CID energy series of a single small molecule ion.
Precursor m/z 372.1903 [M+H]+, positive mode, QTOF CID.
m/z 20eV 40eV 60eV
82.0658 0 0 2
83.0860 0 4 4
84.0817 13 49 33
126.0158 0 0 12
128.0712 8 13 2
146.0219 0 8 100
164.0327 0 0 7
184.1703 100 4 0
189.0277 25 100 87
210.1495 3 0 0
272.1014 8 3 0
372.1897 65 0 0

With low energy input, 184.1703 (C11H22NO+) is the prominent product ion; with high energy input, 146.0219 (C6H3F3N+) is.
{"fragments": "189.0277 C7H4F3N2O+, 184.1703 C11H22NO+, 146.0219 C6H3F3N+, 128.0712 C6H10NO2+, 84.0817 C5H10N+", "formula": "C18H24F3N3O2", "smiles": "O=C(Nc1cc(C(F)(F)F)ccn1)N1CCC(OCC2CCCC2)CC1"}
